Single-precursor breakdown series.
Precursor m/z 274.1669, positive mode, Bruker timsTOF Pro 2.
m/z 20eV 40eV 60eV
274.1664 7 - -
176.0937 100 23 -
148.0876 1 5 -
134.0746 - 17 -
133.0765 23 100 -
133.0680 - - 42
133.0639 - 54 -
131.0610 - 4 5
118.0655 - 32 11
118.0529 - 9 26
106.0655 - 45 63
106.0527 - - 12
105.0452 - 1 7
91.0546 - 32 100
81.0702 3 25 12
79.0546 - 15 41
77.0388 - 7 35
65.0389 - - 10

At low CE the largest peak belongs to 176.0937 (C8H10N5+); by high CE, 91.0546 (C7H7+) is largest.
By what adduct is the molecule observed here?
[M+H]+
Fragment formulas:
176.0937 C8H10N5+, 91.0546 C7H7+, 81.0702 C6H9+, 79.0546 C6H7+, 77.0388 C6H5+, 65.0389 C5H5+
Formula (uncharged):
C14H19N5O
Connectivity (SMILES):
Cc1ccc(-n2nnnc2NC2CCC(O)CC2)cc1
